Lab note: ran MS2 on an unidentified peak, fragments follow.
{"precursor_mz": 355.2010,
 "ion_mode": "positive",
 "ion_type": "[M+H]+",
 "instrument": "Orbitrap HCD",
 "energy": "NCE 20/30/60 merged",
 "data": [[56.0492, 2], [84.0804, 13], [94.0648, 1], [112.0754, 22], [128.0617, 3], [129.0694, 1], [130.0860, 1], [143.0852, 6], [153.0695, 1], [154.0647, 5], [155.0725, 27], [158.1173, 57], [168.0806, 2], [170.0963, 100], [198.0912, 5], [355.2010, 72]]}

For [M+H]+ the neutral molecule weighs 355.2010 - 1.0073 = 354.1937.
5 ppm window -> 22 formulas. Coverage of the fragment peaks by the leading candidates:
C15H27N6O2P +1.2 ppm, 96%
C21H26N2O3 -1.7 ppm, 100%
C12H28FN6O3P -2.1 ppm, 84%
C14H23FN8O2 +2.6 ppm, 94%
C14H26N8OS -3.7 ppm, 71%
With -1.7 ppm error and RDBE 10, C21H26N2O3 fits the fragments better than the alternatives.
Assigned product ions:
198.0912 C13H12NO+, loss of C8H15NO2
170.0963 C12H12N+, loss of C9H15NO3
158.1173 C8H16NO2+, loss of C13H11NO
155.0725 C11H9N+, loss of C10H18NO3
154.0647 C11H8N+, loss of C10H19NO3
112.0754 C6H10NO+, loss of C15H17NO2
84.0804 C5H10N+, loss of C16H17NO3; tetrahydropyridinium (piperidine type)
Identity: ETHYL 1-{2-[1-(4-METHYLPHENYL)-1H-PYRROL-2-YL]ACETYL}PIPERIDINE-4-CARBOXYLATE, C21H26N2O3, structure CCOC(=O)C1CCN(C(=O)Cc2cccn2-c2ccc(C)cc2)CC1.
